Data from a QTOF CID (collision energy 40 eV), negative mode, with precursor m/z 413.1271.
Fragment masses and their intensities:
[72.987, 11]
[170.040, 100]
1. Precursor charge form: [M-H]-
2. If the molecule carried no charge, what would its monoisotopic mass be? 414.1337
3. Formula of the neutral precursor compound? C18H21F3N4O2S
4. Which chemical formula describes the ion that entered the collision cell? C18H20F3N4O2S-
5. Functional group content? urea; benzene ring; trifluoromethyl
6. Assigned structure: CC(C)(CNC(=O)Nc1nnc(C2CCCO2)s1)c1ccc(C(F)(F)F)cc1
